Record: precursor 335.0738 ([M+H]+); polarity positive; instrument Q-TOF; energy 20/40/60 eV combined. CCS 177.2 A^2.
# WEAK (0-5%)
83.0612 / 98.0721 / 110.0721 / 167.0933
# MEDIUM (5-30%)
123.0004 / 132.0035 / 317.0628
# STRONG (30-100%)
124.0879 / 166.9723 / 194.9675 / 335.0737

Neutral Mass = 334.0655
Formula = C15H15ClN4OS
Fragments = 317.0628 C15H14ClN4S+; 194.9675 C9H4ClOS+; 167.0933 C7H11N4O+; 166.9723 C8H4ClS+; 132.0035 C8H4S+; 124.0879 C6H10N3+
Neutral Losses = H2O (water) to 317.0628
Smiles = CC(CNC(=O)c1sc2ccccc2c1Cl)c1nncn1C
